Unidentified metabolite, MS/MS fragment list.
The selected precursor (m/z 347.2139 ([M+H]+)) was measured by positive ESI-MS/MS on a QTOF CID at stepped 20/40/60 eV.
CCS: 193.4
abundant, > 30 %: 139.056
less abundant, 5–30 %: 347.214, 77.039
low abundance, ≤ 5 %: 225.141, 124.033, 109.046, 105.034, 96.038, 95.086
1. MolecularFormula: C20H27FN2O2
2. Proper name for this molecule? 1-{bicyclo[2.2.1]heptane-2-carbonyl}-4-[(3-fluoro-4-methoxyphenyl)methyl]piperazine
3. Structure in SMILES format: COc1ccc(CN2CCN(C(=O)C3CC4CCC3C4)CC2)cc1F
